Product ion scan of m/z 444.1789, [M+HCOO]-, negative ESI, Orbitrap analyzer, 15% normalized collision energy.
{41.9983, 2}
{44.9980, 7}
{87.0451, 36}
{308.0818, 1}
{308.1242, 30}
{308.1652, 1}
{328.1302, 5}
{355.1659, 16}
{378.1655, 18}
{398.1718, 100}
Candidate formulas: C14H22F5N7O (+0.2 ppm), C18H26FN3O6 (+0.3 ppm), C19H30NO6P (-0.9 ppm), C11H23F6N7O2 (-2.6 ppm), C13H27ClF5N5O (-4.3 ppm); 45 CHNOPSFCl formulas within 5 ppm. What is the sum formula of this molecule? C18H26FN3O6. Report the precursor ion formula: C19H27FN3O8-. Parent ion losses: CH2O2 (formic acid from the adduct) to 398.1718. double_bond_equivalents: 7. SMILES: CC(C)C(=O)OCC1OC(n2ccc(N)nc2=O)C(C)(F)C1OC(=O)C(C)C. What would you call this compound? Mericitabine.
